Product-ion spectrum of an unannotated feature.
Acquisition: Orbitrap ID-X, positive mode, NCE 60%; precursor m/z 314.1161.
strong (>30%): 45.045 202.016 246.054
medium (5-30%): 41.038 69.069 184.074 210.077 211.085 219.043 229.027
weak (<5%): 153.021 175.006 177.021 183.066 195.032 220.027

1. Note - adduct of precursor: [M+H]+
2. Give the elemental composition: C16H16ClN5
3. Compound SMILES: Clc1ccccc1-n1ncc2c(NC3CCCC3)ncnc21
